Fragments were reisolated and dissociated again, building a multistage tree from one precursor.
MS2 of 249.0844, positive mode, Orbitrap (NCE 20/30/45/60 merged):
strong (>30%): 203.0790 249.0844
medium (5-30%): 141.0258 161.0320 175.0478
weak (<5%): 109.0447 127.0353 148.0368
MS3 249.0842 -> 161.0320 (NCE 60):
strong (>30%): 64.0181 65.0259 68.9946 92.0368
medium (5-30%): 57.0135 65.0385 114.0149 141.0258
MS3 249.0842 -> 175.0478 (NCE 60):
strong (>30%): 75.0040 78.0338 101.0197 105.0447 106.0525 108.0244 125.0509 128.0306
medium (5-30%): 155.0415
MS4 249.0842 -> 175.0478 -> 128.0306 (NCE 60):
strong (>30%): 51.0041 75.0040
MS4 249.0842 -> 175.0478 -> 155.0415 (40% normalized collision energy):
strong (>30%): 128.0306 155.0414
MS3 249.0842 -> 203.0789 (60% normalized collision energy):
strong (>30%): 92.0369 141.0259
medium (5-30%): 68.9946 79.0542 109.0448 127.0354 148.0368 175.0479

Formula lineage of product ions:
C10H12F3N2O2+ -(C4H8O2)-> C6H4F3N2+
C10H12F3N2O2+ -(C3H6O2)-> C7H6F3N2+ -(CH2FN)-> C6H4F2N+
C10H12F3N2O2+ -(C3H6O2)-> C7H6F3N2+ -(FH)-> C7H5F2N2+
C10H12F3N2O2+ -(CH2O2)-> C9H10F3N2+
Question: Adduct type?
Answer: [M+H]+
Question: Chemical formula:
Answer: C10H11F3N2O2
Question: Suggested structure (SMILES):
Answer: O=C(O)Cn1nc(C(F)(F)F)c2c1CCCC2
